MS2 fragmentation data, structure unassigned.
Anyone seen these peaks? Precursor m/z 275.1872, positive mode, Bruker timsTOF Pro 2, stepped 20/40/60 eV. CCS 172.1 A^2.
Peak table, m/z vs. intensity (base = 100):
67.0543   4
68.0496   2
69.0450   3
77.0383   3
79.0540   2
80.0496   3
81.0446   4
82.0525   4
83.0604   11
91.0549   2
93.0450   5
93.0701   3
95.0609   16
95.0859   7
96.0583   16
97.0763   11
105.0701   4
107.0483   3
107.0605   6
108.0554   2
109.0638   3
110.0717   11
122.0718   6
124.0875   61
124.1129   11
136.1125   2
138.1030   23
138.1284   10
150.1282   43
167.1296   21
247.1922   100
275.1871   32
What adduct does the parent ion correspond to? [M+H]+. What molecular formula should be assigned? C15H22N4O. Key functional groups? lactam; tertiary amine; piperazine; pyrazole. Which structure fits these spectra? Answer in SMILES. C1C(=O)N(c2cnn(C)c2)CCN1CC1CC=CCC1.
